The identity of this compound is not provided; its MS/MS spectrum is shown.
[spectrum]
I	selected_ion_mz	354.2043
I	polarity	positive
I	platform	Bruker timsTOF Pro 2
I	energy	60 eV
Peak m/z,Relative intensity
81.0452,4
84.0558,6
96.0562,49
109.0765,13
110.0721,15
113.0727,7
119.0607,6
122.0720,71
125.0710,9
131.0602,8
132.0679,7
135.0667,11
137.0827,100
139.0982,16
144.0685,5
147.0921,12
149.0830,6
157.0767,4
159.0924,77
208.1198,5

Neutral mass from [M+H]+: 354.2043 - 1.0073 = 353.1970 Da.
For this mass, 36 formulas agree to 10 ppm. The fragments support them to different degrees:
C15H24FN7O2 -1.5 ppm, 98%
C18H23N7O +1.7 ppm, 98%
C16H28N5O2P -2.9 ppm, 98%
C17H27N3O5 +5.5 ppm, 97%
C15H27N7OS -7.8 ppm, 98%
Candidate C18H23N7O preferred (+1.7 ppm, RDBE 11); candidates such as C15H24FN7O2 achieve the same coverage only with more heteroatom kinds.
Assigned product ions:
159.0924 C10H11N2+, loss of C8H13N5O
139.0982 C6H11N4+, loss of C12H13N3O
137.0827 C6H9N4+, loss of C12H15N3O
122.0720 C6H8N3+, loss of C12H16N4O
96.0562 C4H6N3+, loss of C14H18N4O
Fragment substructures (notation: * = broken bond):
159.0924 *CCc1nc2ccccc2n1C
139.0982 *C1Cn2c(C)nnc2CN1*
137.0827 *C1Cn2c(C)nnc2CN1*
Match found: C18H23N7O / CNC(=O)C1Cn2c(C)nnc2CN1CCc1nc2ccccc2n1C
Isomers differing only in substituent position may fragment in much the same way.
